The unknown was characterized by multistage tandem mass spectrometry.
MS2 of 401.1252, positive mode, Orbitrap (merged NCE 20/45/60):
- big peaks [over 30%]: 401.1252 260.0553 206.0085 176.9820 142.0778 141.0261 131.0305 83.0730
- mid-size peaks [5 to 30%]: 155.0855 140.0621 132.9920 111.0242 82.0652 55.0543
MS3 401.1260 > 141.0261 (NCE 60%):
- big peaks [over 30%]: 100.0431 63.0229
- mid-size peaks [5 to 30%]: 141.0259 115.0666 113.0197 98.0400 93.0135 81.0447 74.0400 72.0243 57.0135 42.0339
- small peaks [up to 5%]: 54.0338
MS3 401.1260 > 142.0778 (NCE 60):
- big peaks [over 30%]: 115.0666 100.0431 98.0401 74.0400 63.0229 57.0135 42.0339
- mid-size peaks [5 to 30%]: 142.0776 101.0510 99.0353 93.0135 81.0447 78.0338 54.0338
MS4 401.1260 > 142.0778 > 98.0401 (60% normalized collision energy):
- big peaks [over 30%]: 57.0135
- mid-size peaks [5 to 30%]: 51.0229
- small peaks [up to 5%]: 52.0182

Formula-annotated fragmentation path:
C17H20F3N4O2S+ -(C11H11F2NO2S)-> C6H9FN3+ -(CH4N2)-> C5H5FN+
Adduct	[M+H]+
Formula	C17H19F3N4O2S
Smiles	Cc1ncnc(N(C)C2CCCN(S(=O)(=O)c3cc(F)cc(F)c3)C2)c1F
